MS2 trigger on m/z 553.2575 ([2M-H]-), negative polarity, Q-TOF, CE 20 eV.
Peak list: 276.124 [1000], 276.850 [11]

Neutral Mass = 277.1314
Formula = C15H19NO4
